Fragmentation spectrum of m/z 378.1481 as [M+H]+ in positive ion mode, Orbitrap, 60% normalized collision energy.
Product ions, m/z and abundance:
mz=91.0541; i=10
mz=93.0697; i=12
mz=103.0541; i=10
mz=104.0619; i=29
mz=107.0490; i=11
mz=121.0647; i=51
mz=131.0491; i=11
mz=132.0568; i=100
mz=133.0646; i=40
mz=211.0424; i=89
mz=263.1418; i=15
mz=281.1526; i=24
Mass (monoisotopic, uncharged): 377.1409. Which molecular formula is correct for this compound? C18H23N3O4S. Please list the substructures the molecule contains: amide; sulfone; benzene ring; pyrazole. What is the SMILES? CCc1ccc(S(C)(=O)=O)cc1C(=O)Nc1cc(C2CCOCC2)[nH]n1.
